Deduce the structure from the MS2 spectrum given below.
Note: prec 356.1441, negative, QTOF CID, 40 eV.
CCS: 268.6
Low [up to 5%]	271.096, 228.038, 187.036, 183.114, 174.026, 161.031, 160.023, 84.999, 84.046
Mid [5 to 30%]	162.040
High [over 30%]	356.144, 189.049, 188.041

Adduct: [M-H]-
Formula: C19H23N3O2S
Smiles: c1ccc(-c2nc(C)c(NC(=O)C(C(C)C)N3CCCC3=O)s2)cc1
